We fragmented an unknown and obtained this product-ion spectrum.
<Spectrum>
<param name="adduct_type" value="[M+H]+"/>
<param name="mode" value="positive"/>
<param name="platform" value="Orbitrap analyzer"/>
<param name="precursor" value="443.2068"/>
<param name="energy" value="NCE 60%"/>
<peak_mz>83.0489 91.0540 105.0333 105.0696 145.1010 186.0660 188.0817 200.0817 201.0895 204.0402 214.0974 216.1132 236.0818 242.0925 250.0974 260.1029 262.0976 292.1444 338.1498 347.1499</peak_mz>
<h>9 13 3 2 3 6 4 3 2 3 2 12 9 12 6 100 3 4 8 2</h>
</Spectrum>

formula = C26H26N4O3
groups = amide; ketone; methoxy; aniline nitrogen; benzene ring; pyrazole
smiles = COc1cccc(NC(=O)c2cnn3c2NC2=C(C(=O)CC(C)(C)C2)C3c2ccccc2)c1
